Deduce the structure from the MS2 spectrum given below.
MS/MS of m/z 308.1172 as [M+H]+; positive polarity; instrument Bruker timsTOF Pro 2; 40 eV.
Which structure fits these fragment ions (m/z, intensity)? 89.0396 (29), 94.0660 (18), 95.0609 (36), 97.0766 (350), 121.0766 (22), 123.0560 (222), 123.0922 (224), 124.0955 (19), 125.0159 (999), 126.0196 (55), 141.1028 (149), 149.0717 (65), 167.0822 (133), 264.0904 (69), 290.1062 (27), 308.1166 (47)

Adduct [M+H]+ -> M = 308.1172 - 1.0073 = 307.1099 Da
Taking C15H18ClN3O2 from the 41 candidates at 10 ppm (+3.8 ppm error, RDBE 8).
Formulas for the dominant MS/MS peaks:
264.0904 C13H15ClN3O+, loss of C2H4O
167.0822 C8H11N2O2+, loss of C7H8ClN
149.0717 C8H9N2O+, loss of C7H10ClNO
141.1028 C7H13N2O+, loss of C8H6ClNO
125.0159 C7H6Cl+, loss of C8H13N3O2; chlorobenzyl
123.0922 C7H11N2+, loss of C8H8ClNO2
123.0560 C6H7N2O+, loss of C9H12ClNO
97.0766 C5H9N2+, loss of C10H10ClNO2
95.0609 C5H7N2+, loss of C10H12ClNO2
Substructures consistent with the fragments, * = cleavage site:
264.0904 *n1nc(C)c(C(=O)NCc2ccccc2Cl)c1C
167.0822 *C(=O)c1c(C)nn(CCO)c1C
149.0717 *CCn1nc(C)c(C(*)=O)c1C
141.1028 *c1c(C)nn(CCO)c1C
Annotated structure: N-[(2-chlorophenyl)methyl]-1-(2-hydroxyethyl)-3,5-dimethyl-1H-pyrazole-4-carboxamide (C15H18ClN3O2), Cc1nn(CCO)c(C)c1C(=O)NCc1ccccc1Cl
